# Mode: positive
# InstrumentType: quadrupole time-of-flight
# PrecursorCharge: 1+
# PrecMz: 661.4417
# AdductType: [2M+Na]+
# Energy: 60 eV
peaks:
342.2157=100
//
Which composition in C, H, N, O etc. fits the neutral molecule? C18H29N3O2
